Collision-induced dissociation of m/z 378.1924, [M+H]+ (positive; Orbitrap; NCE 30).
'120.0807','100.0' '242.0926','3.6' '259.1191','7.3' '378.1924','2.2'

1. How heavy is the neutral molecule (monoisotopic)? 377.1852
2. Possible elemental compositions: C21H23N5O2 (-0.1 ppm), C12H29ClFN5O5 (+2.6 ppm), C18H24FN5O3 (-3.2 ppm); 30 CHNOPSFCl formulas within 5 ppm
3. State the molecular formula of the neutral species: C21H23N5O2
4. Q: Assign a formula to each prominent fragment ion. 259.1191 C13H15N4O2+; 242.0926 C13H12N3O2+; 120.0807 C8H10N+
5. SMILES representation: Cc1cnccc1CCNC(=O)Nc1cccc(-c2n[nH]c3c2COCC3)c1
